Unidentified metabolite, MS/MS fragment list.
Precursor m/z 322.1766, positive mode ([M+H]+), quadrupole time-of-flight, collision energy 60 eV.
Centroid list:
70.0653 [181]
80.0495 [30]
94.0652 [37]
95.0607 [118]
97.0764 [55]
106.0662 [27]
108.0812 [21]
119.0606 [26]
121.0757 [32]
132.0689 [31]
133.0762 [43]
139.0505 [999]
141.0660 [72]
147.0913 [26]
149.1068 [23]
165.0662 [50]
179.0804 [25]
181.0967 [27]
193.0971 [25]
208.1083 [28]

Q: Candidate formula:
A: C16H23N3O4
Q: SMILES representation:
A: Cn1nc(C2CCCN(C(=O)OC3CCCC3)C2)cc1C(=O)O
